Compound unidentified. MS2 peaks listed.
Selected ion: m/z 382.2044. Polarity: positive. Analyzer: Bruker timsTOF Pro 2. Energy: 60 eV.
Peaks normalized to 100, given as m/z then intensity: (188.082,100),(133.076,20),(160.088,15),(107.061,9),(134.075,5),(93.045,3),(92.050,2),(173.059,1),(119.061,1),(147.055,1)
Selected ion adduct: [M+H]+. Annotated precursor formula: C21H25FN5O+. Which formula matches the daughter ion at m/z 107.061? C6H7N2+. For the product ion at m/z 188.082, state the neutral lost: C11H15FN2. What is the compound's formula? C21H24FN5O. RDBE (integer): 12. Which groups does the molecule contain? amide; aniline nitrogen; benzene ring; piperidine; pyrazole; pyrimidine; aryl fluoride. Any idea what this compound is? N-[1-(3-fluorophenyl)piperidin-4-yl]-2,5,7-trimethylpyrazolo[1,5-a]pyrimidine-3-carboxamide. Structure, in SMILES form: Cc1cc(C)n2nc(C)c(C(=O)NC3CCN(c4cccc(F)c4)CC3)c2n1.
